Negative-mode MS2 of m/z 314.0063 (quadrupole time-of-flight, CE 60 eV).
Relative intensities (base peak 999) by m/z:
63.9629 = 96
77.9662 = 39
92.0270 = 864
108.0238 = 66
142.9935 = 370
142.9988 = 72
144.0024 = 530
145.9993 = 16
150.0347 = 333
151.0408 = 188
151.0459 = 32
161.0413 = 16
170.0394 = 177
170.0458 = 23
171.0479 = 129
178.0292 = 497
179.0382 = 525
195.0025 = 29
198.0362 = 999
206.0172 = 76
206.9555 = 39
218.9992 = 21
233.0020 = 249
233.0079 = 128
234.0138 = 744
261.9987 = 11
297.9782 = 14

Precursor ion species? [M-H]-
Write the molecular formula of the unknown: C13H11ClFNO3S
Predicted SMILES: COc1cccc(S(=O)(=O)Nc2ccc(F)c(Cl)c2)c1
